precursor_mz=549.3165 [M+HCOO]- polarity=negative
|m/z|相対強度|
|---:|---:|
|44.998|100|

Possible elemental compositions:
C19H43F3N8O2S (+0.2 ppm), C27H47F2O4P (+0.6 ppm), C37H41F (-1.8 ppm), C24H40N8O4 (+2.1 ppm); 58 CHNOPSFCl formulas within 5 ppm
Suggest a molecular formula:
C24H40N8O4
Molecule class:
Organic nitrogen compounds > Organonitrogen compounds > Amines
Give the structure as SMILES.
C(O)CN(CCO)c1nc(N2CCCCC2)c2nc(N(CCO)CCO)nc(N3CCCCC3)c2n1
Compound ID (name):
dipyridamole
source_family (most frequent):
Apiaceae
MS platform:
Orbitrap ID-X
CE:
NCE 15
